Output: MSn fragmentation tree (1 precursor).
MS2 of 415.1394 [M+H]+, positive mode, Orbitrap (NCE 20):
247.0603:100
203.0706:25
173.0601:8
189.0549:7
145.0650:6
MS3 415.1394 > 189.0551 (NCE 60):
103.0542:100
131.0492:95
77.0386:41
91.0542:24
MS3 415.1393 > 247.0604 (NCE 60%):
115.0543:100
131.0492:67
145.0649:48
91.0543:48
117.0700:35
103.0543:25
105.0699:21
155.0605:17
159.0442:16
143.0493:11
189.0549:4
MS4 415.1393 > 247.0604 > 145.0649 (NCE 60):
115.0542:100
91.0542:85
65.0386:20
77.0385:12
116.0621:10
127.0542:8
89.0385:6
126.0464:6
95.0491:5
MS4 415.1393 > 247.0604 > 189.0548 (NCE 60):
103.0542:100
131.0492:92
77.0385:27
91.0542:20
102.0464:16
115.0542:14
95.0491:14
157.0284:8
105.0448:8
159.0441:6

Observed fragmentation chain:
C22H23O8+ -(C11H14O5)-> C11H9O3+
C22H23O8+ -(C9H12O3)-> C13H11O5+ -(C3H2O4)-> C10H9O+
C22H23O8+ -(C9H12O3)-> C13H11O5+ -(C2H2O2)-> C11H9O3+
FORMULA	C22H22O8
CLASS	Lignans, neolignans and related compounds / Lignan lactones
NP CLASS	Shikimates and Phenylpropanoids > Lignans
SMILES	COc1cc(C2c3cc4c(c(O)c3CC3COC(=O)C32)OCO4)cc(OC)c1OC
NAME	beta-Peltatin
